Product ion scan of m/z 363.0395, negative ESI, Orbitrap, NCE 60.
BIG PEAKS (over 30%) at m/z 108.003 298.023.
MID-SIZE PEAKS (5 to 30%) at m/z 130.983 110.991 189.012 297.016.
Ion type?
[M+Cl]-
Neutral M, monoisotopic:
328.0704
Determine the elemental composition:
C17H16N2OS2
Precursor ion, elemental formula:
C17H16ClN2OS2-
Assigned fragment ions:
297.016 C15H9N2OS2-, 189.012 C9H5N2OS-, 108.003 C6H4S-
Structure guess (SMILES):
CCSc1cccc(C(=O)Nc2ccc3nc(C)sc3c2)c1
